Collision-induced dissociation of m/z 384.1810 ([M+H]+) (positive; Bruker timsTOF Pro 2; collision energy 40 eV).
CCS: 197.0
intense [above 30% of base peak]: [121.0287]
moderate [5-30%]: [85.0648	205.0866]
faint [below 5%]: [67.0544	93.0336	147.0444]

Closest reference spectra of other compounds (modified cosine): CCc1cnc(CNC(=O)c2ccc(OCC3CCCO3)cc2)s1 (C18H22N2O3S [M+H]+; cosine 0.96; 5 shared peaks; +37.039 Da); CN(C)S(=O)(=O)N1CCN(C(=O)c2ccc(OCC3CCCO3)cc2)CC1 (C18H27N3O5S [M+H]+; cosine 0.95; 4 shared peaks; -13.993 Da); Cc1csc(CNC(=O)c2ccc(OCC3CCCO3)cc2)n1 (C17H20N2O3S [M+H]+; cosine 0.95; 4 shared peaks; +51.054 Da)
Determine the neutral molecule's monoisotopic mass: 383.1733
MolecularFormula: C22H25NO5
SMILES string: c1cccc2c1OC(CN(C)C(=O)c1ccc(OCC3CCCO3)cc1)CO2
Name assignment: N-[(2,3-dihydro-1,4-benzodioxin-2-yl)methyl]-N-methyl-4-[(oxolan-2-yl)methoxy]benzamide
